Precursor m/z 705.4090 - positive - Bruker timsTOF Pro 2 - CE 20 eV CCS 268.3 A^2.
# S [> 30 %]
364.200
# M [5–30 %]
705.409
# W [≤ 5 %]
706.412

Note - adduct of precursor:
[2M+Na]+
Determine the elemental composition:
C20H27N3O2
Main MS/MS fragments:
364.200 C20H27N3NaO2+
